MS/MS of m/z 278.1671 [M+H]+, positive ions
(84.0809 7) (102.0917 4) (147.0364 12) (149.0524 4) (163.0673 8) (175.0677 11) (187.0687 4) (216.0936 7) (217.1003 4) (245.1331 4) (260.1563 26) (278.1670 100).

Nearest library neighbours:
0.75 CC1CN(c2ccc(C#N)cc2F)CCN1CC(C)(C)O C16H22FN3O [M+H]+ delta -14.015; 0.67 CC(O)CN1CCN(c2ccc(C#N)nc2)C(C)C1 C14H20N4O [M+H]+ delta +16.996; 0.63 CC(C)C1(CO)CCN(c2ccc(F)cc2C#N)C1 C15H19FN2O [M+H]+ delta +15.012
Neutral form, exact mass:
277.1590
Which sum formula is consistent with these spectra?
C15H20FN3O
Which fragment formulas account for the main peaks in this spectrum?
260.1563 C15H19FN3+; 175.0677 C10H8FN2+; 147.0364 C8H4FN2+
Annotated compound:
2-fluoro-6-[4-(2-hydroxypropyl)-3-methylpiperazin-1-yl]benzonitrile
Proposed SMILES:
CC(O)CN1CCN(c2cccc(F)c2C#N)CC1C
Which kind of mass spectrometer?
Bruker timsTOF Pro 2
CE:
stepped 20/40/60 eV
Collision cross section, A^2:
163.1
